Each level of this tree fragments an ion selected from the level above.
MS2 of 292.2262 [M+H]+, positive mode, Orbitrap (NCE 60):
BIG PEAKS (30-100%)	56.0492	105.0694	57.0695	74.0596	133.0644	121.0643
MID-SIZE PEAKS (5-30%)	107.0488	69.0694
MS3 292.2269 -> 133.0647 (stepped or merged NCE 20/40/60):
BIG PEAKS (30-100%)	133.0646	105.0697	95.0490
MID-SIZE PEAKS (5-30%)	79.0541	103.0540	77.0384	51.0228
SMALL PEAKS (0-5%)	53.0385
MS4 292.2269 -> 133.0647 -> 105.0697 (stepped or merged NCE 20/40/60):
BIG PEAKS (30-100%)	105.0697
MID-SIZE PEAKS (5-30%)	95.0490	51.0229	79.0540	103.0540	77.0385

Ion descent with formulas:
C18H30NO2+ -(C9H21NO)-> C9H9O+ -(CO)-> C8H9+
Write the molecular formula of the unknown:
C18H29NO2
Structure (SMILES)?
CC(C)(C)NCC(O)COc1ccccc1C1CCCC1
Which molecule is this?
penbutolol
